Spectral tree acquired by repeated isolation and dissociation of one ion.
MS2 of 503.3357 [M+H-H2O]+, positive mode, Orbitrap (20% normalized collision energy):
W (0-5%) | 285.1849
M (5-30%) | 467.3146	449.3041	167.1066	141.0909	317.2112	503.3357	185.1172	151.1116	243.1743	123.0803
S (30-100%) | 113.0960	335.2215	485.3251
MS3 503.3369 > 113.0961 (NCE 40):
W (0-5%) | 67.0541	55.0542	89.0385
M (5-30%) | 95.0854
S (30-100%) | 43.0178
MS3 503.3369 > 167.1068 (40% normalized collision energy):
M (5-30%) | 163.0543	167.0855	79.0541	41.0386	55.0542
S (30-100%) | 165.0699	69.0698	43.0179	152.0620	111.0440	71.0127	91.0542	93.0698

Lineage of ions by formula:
C30H47O6+ -(C23H34O5)-> C7H13O+
C30H47O6+ -(C20H32O4)-> C10H15O2+
formula	C30H48O7
name	Cucurbitacin IIb
smiles	CC(C)(O)CCC(=O)C(C)(O)C1C(O)CC2(C)C3CC=C4C(CC(O)C(O)C4(C)C)C3(C)C(=O)CC12C
